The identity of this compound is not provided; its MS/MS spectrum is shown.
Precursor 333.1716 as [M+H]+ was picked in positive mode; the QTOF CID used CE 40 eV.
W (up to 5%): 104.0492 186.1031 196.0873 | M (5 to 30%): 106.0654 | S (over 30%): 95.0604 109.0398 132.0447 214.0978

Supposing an [M+H]+ ion, M works out to 333.1716 - 1.0073 = 332.1643 Da.
Accurate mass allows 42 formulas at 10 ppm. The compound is C20H20N4O (+1.8 ppm, 13 rings plus double bonds).
The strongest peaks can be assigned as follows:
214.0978 C12H12N3O+, loss of C8H9N
132.0447 C8H6NO+, loss of C12H15N3
109.0398 C5H5N2O+, loss of C15H16N2
106.0654 C7H8N+, loss of C13H13N3O
Fragment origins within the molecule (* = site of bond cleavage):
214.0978 *Cc1ccccc1NC(=O)c1cc(C)n[nH]1
132.0447 *Cc1ccccc1NC(*)=O
109.0398 *C(=O)c1cc(C)n[nH]1
106.0654 *Cc1ccccc1N*
Our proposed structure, Cc1cc(C(=O)Nc2ccccc2CN2CCc3ccccc32)[nH]n1, matches the formula C20H20N4O.
